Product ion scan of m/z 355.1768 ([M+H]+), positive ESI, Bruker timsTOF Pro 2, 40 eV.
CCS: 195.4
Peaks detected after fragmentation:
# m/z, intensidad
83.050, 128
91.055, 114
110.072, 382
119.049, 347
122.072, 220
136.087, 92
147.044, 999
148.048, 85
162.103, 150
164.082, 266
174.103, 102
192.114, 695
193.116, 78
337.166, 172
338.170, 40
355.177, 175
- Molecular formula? C19H22N4O3
- Annotated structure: Cc1nccc(NC2COCCC2NC(=O)c2ccc3c(c2)COC3)n1
- Proper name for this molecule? N-[(3S,4S)-3-[(2-methylpyrimidin-4-yl)amino]oxan-4-yl]-1,3-dihydro-2-benzofuran-5-carboxamide
